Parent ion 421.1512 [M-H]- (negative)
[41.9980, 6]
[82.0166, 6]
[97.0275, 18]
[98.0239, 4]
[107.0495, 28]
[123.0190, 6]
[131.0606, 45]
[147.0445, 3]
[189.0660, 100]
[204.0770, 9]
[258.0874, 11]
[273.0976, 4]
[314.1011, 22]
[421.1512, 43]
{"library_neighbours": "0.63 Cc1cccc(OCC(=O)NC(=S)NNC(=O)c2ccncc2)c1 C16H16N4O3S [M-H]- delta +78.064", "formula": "C22H22N4O5", "diagnostic_ions": "41.9980 = cyanate", "smiles": "COc1ccc(N2CC(c3nnc(NC(=O)COc4ccc(C)cc4)o3)CC2=O)cc1", "instrument": "Orbitrap ID-X", "collision_energy": "NCE 20/30/60 merged"}
